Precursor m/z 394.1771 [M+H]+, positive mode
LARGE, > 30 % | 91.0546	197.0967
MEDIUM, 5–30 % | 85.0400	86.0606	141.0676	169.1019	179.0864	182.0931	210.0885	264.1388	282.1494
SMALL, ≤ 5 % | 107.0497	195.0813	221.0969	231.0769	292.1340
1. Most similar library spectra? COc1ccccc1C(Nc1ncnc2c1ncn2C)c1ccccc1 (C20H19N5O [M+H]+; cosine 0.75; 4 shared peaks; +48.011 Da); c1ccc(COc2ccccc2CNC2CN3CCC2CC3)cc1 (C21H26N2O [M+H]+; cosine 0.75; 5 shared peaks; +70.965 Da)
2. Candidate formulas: C22H23N3O4 (+2.5 ppm), C12H21F2N9O4 (+3.5 ppm), C14H24FN5O7 (+9.8 ppm); 97 CHNOPSFCl formulas within 10 ppm
3. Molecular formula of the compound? C22H23N3O4
4. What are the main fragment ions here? 197.0967 C14H13O+; 182.0931 C8H12N3O2+; 179.0864 C14H11+; 91.0546 C7H7+; 86.0606 C4H8NO+
5. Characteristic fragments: 91.0546 = benzyl/tropylium
6. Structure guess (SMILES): Cc1nnc(C2CC(O)CN2C(=O)COc2ccccc2Cc2ccccc2)o1
7. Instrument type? Bruker timsTOF Pro 2
8. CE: 40 eV
9. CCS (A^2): 273.0
